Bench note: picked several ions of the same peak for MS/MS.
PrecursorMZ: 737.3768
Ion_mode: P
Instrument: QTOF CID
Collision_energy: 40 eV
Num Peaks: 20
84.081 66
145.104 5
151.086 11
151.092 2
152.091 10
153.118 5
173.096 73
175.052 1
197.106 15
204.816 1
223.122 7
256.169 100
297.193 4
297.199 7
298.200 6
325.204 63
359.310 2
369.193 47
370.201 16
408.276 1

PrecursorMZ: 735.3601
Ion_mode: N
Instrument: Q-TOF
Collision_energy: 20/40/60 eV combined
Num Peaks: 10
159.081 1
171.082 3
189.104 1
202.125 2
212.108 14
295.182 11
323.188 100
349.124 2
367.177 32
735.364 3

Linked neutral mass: 368.1848 from 737.3768 as [2M+H]+, 368.1837 from 735.3601 as [2M-H]-
Top-ranked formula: C20H24N4O3. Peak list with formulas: from the [2M-H]- precursor, 367.177 C20H23N4O3-; 323.188 C19H23N4O-; 212.108 C14H14NO-. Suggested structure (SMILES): Cc1ccc(C2CC2C(=O)N2CCCC(n3cc(C(=O)O)nn3)C2)cc1C.
